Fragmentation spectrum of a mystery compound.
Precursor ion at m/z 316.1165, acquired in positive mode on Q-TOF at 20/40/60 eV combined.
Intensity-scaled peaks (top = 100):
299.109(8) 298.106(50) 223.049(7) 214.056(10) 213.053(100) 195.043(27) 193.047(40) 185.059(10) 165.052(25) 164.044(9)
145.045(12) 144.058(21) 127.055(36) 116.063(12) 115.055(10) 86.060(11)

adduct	[M+H]+
formula	C15H16F3NO3
smiles	CC(CNC(=O)C1CC1c1ccc(C(F)(F)F)cc1)C(=O)O
name	2-methyl-3-({2-[4-(trifluoromethyl)phenyl]cyclopropyl}formamido)propanoic acid
